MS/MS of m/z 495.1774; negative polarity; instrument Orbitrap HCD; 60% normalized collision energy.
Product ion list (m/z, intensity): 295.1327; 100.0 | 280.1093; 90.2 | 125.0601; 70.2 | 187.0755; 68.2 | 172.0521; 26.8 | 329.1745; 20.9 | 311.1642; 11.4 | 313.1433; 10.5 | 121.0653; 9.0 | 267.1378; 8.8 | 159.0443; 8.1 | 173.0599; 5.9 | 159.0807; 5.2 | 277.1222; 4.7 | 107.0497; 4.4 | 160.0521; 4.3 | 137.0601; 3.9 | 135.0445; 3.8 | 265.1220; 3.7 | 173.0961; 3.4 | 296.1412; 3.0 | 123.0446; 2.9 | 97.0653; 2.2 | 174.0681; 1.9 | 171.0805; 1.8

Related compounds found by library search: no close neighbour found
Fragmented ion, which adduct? [M+Cl]-
Formula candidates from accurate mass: C20H32F4O7 (-0.9 ppm), C13H30ClFN10O5 (+1.5 ppm), C25H32O8 (-3.7 ppm), C21H43Cl2O2PS (-4.0 ppm), C13H30ClF5N8O2 (-4.4 ppm); 98 CHNOPSFCl formulas within 5 ppm
What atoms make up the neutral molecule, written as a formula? C25H32O8
What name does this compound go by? Prednisolone hemisuccinate
Molecular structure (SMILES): CC12C=CC(=O)C=C1CCC1C2C(O)CC2(C)C1CCC2(O)C(=O)COC(=O)CCC(=O)O
